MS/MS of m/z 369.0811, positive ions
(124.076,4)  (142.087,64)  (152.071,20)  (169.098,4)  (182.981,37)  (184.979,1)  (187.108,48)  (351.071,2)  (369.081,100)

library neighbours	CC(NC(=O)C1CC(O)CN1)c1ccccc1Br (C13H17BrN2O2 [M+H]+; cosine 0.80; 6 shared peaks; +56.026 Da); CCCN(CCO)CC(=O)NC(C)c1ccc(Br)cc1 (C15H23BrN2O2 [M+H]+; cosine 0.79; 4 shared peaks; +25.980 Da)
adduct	[M+H]+
formula	C16H21BrN2O3
smiles	CC(NC(=O)CN1CCCC(C(=O)O)C1)c1ccc(Br)cc1
instrument	Bruker timsTOF Pro 2
collision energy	20 eV
ccs	185.3
